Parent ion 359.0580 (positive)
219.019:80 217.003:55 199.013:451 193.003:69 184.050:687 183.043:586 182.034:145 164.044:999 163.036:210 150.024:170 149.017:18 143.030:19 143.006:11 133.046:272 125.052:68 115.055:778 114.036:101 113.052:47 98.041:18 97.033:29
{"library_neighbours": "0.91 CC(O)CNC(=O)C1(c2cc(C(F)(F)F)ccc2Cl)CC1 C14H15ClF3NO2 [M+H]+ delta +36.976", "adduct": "[M+H]+", "candidate_formulas": "C16H11ClF4N2O (+3.1 ppm), C16H11FN4O3S (-8.0 ppm), C12H20FO5PS2 (+9.3 ppm); 152 CHNOPSFCl formulas within 10 ppm", "formula": "C16H11ClF4N2O", "fragments": "193.003 C8H5ClF3+, 182.034 C10H5F3+, 164.044 C10H6F2+", "smiles": "O=C(Nc1ccncc1F)C1(c2cc(C(F)(F)F)ccc2Cl)CC1", "name": "1-[2-chloro-5-(trifluoromethyl)phenyl]-N-(3-fluoropyridin-4-yl)cyclopropane-1-carboxamide", "instrument": "Bruker timsTOF Pro 2", "collision_energy": "60 eV", "ccs": "178.2"}
